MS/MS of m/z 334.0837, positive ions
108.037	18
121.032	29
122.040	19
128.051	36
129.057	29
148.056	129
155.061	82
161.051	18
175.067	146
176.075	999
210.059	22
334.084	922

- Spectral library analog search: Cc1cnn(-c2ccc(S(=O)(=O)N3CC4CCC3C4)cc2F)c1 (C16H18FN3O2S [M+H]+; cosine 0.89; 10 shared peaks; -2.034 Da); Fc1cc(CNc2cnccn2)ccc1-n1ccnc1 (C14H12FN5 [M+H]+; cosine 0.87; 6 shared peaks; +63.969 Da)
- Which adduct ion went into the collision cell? [M+H]+
- Top-ranked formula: C13H14F3N3O2S
- Deduce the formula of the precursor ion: C13H15F3N3O2S+
- Which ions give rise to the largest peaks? 175.067 C10H8FN2+
- Tentative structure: Cc1cnn(-c2ccc(S(=O)(=O)N(C)CC(F)F)cc2F)c1
- Instrument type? Bruker timsTOF Pro 2
- Which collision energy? 20/40/60 eV combined
- CCS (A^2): 173.4
